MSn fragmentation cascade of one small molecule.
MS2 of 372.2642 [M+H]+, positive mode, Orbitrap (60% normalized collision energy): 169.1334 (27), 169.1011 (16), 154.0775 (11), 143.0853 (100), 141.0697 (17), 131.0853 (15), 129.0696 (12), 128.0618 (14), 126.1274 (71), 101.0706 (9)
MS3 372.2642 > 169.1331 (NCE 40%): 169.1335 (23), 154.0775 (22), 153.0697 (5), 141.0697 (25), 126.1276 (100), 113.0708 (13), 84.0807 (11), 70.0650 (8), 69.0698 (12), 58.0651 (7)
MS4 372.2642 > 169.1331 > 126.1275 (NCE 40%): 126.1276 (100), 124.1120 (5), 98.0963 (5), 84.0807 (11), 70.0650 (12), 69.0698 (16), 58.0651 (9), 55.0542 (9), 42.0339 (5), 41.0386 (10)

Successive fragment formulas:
C22H34N3O2+ -(C13H17NO)-> C9H17N2O+ -(CHNO)-> C8H16N+
FORMULA	C22H33N3O2
SMILES	C1CC2(CCO1)Cc1ccccc1C2NC(=O)NC(C)CN1CCCCC1
